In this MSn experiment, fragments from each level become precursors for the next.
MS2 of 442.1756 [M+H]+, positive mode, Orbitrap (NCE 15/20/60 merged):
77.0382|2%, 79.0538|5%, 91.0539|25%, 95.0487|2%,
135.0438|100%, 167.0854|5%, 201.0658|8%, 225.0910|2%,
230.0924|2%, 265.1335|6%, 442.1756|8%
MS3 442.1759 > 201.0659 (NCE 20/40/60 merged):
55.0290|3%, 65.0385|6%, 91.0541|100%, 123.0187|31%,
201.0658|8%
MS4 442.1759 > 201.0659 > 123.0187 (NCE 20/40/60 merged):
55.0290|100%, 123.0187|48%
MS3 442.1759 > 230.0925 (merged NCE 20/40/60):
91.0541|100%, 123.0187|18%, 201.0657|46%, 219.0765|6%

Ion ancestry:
C26H24N3O4+ -(C15H15NO2)-> C11H9N2O2+
C26H24N3O4+ -(C14H12O2)-> C12H12N3O2+
Question: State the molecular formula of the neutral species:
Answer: C26H23N3O4
Question: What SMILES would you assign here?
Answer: O=C(NCc1ccc2c(c1)OCO2)c1cn(Cc2ccccc2)nc1OCc1ccccc1
